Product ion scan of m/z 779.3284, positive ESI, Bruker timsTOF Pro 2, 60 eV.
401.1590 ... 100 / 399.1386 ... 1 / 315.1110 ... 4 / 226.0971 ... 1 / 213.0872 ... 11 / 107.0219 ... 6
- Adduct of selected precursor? [2M+Na]+
- what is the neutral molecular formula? C21H22N4O3
- MS2 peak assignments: 401.1590 C21H22N4NaO3+; 315.1110 C18H16N2NaO2+; 107.0219 C3H4N2NaO+
- Best-matching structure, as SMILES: COc1ccc(-c2cnc(CNc3ccccc3CN3CCNC3=O)o2)cc1
